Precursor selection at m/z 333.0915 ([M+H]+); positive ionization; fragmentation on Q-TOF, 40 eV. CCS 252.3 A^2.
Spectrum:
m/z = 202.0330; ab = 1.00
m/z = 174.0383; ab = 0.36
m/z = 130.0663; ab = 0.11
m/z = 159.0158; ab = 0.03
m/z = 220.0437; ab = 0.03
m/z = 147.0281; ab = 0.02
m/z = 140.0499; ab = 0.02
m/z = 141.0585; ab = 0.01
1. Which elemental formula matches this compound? C16H16N2O4S
2. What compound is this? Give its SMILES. Cc1ccc(-c2nc(C(=O)N3CCOC(C(=O)O)C3)cs2)cc1
